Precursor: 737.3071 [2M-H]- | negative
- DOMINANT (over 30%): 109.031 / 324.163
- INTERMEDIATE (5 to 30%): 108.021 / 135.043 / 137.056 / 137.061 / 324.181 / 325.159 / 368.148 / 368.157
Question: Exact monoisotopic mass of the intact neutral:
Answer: 369.1576
Question: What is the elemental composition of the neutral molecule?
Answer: C21H23NO5
Question: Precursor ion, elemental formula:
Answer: C42H45N2O10-
Question: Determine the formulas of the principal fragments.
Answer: 368.148 C21H22NO5-, 324.163 C20H22NO3-, 137.061 C8H9O2-, 135.043 C8H7O2-, 109.031 C6H5O2-, 108.021 C6H4O2-
Question: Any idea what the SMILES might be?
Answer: CCOc1ccccc1OC1CCN(C(=O)c2ccc(C(=O)O)cc2)CC1
Question: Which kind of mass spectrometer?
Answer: Bruker timsTOF Pro 2
Question: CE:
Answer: 60 eV
Question: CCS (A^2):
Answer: 272.6
